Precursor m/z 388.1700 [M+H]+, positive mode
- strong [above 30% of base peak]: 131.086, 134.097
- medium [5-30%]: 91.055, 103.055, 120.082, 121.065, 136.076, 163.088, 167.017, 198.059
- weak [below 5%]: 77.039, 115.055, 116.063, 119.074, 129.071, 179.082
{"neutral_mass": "387.1617", "formula": "C20H25N3O3S", "fragments": "198.059 C9H12NO2S+; 134.097 C9H12N+; 131.086 C10H11+", "diagnostic_ions": "91.055 = benzyl/tropylium", "smiles": "CNS(=O)(=O)c1ccc(C(C)NC(=O)NC2(C)Cc3ccccc3C2)cc1", "name": "3-(2-methyl-2,3-dihydro-1H-inden-2-yl)-1-{1-[4-(methylsulfamoyl)phenyl]ethyl}urea", "instrument": "Bruker timsTOF Pro 2", "collision_energy": "40 eV", "ccs": "192.5"}
